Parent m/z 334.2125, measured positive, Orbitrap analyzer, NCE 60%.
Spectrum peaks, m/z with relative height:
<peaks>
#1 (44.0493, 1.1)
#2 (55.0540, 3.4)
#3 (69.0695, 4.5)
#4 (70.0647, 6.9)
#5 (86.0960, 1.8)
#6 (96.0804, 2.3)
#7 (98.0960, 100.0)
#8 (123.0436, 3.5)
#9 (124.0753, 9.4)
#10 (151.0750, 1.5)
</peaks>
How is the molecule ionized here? [M+H]+
Computed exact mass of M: 333.2052
What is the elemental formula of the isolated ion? C18H28N3O3+
Assign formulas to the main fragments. 124.0753 C7H10NO+; 98.0960 C6H12N+; 70.0647 C4H8N+; 69.0695 C5H9+; 55.0540 C4H7+
Note: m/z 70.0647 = C4H8N+
To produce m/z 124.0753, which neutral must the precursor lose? C11H18N2O2
State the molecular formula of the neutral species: C18H27N3O3
Total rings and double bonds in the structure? 7
Does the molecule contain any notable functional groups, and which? amide; tertiary amine; benzene ring; piperidine
Can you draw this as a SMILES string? CCOc1ccc(C=NNC(=O)CN2CCCCC2)cc1OCC
Which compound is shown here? N'-(3,4-diethoxybenzylidene)-2-(1-piperidinyl)acetohydrazide
